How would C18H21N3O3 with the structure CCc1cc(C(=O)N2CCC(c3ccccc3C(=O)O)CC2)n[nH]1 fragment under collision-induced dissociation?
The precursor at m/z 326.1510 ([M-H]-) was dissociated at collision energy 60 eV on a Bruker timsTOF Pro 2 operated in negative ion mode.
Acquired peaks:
65.0147 <27> "C3HN2-"; 66.0360 <11> "C4H4N-"; 78.0362 <4> "C5H4N-"; 93.0358 <3> "C6H5O-"; 94.0288 <2> "C5H4NO-"; 95.0616 <100> "C5H7N2-"; 107.0362 <4> "C6H5NO-"; 109.0415 <3> "C5H5N2O-"; 117.0314 <2>; 117.0341 <8> "C8H5O-"
122.0495 <3> "C6H6N2O-"; 123.0553 <10> "C6H7N2O-"; 141.0725 <3> "C11H9-"; 146.0363 <3>; 164.0828 <12> "C8H10N3O-"; 176.0808 <4>; 187.0940 <2>; 225.1035 <6>; 280.1441 <4> "C17H18N3O-"
